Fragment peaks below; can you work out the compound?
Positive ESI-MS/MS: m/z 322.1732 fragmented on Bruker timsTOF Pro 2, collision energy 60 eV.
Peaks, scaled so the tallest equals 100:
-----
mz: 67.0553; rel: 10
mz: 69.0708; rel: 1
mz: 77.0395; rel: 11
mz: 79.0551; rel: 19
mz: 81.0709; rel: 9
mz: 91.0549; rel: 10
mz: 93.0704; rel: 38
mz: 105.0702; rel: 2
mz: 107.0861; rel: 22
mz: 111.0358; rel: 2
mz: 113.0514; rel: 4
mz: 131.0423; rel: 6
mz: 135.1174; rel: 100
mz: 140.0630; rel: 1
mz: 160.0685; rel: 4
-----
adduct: [M+H]+
formula: C17H21F2N3O
smiles: O=C(NCc1nccc(C(F)F)n1)C1C2CC3CC(C2)CC1C3
